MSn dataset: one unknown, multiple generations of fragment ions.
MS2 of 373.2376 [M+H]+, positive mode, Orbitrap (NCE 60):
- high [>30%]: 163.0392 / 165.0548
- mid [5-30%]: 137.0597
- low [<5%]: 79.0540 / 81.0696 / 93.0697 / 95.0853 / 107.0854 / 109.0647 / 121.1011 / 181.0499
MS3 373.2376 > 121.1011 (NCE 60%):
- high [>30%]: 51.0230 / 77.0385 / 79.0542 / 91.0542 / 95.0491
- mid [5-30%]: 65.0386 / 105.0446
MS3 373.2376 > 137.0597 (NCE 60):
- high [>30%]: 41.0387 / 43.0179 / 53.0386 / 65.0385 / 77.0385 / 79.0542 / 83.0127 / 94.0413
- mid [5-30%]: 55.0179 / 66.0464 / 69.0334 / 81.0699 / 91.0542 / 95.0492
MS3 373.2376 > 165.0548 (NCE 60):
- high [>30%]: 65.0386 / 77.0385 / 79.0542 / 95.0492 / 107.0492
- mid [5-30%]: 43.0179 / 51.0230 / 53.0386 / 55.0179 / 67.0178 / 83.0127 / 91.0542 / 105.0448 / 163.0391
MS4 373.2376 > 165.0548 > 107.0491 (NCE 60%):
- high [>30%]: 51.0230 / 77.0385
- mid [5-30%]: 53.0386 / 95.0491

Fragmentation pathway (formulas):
C23H33O4+ -(C14H20O4)-> C9H13+
C23H33O4+ -(C15H24O2)-> C8H9O2+
C23H33O4+ -(C14H24O)-> C9H9O3+ -(C2H2O2)-> C7H7O+
formula	C23H32O4
smiles	CC(=CCc1c(O)cc(C)c(C=O)c1O)CCC1(C)C(C)CCC(=O)C1C
name	LL-Z1272.Episilon
